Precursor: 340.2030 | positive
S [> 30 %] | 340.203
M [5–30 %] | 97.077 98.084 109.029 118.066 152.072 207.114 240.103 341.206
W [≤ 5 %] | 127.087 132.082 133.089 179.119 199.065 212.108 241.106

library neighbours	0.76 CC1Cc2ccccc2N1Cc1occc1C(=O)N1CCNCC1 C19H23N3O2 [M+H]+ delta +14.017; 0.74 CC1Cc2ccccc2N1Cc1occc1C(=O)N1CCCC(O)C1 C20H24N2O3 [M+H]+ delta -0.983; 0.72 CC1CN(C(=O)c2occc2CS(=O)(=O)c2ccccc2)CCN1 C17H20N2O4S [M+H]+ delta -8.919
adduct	[M+H]+
candidate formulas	C20H25N3O2 (+3.1 ppm), C14H27F2N3O4 (-3.7 ppm), C15H26ClN7 (+5.6 ppm), C16H31ClFNO3 (-5.7 ppm), C10H29N9S2 (-8.9 ppm); 27 CHNOPSFCl formulas within 10 ppm
formula	C20H25N3O2
fragments	240.103 C15H14NO2+; 207.114 C11H15N2O2+; 152.072 C8H10NO2+; 132.082 C9H10N+; 118.066 C8H8N+; 109.029 C6H5O2+; 98.084 C5H10N2+; 97.077 C5H9N2+
rdbe	10
name	1-{[2-(1,4-diazepane-1-carbonyl)furan-3-yl]methyl}-2-methyl-2,3-dihydro-1H-indole
smiles	CC1Cc2ccccc2N1Cc1ccoc1C(=O)N1CCCNCC1
instrument	Bruker timsTOF Pro 2
collision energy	stepped 20/40/60 eV
ccs	179.2
